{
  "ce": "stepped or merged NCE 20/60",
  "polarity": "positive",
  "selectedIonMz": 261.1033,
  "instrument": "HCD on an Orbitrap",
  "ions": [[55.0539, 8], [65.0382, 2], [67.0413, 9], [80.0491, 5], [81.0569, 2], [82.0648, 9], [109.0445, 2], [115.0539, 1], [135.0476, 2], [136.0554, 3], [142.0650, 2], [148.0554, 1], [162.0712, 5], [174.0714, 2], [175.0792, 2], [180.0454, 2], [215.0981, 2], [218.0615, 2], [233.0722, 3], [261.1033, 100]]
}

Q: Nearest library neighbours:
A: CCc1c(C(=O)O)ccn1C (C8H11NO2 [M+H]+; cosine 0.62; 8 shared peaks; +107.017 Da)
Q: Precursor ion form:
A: [M+H]+
Q: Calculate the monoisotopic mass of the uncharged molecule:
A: 260.0961
Q: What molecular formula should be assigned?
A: C14H13FN2O2
Q: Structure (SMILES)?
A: O=C(O)c1cc(-n2cnc(C3CC3)c2)c(C)cc1F
